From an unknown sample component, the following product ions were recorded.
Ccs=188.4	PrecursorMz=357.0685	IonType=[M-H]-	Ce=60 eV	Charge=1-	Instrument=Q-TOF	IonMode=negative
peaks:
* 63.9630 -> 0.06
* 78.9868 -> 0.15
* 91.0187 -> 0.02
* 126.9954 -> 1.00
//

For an [M-H]- ion, the uncharged species has mass 357.0685 + 1.0073 = 358.0758 Da.
Formula: C15H19ClN2O4S, +1.0 ppm, RDBE 7 (one of 138 candidates at 10 ppm).
Key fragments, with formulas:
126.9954 C6H4ClO-, loss of C9H14N2O3S
78.9868 CH3O2S-, loss of C14H15ClN2O2
63.9630 O2S-, loss of C15H18ClN2O2
Pieces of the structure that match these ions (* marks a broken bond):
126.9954 *Oc1ccc(Cl)cc1
The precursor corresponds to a C15H19ClN2O4S species with structure O=C(NC1CCS(=O)(=O)C1)N1CCC(Oc2ccc(Cl)cc2)C1.
